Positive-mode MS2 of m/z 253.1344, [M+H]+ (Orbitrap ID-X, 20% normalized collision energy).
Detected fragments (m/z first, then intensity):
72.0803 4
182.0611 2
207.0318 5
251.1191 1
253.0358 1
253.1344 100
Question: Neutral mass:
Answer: 252.1274
Question: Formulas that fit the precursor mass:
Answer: C13H17FN2O2 (-1.1 ppm), C16H16N2O (+3.4 ppm), C15H21ClO (-3.8 ppm), C6H14F2N8O (+5.0 ppm); 7 CHNOPSFCl formulas within 5 ppm
Question: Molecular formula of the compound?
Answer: C13H17FN2O2
Question: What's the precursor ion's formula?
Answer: C13H18FN2O2+
Question: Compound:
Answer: 4-(4-ethylpiperazin-1-yl)-3-fluorobenzoic acid
Question: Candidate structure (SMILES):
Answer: OC(=O)c1ccc(N2CCN(CC)CC2)c(F)c1
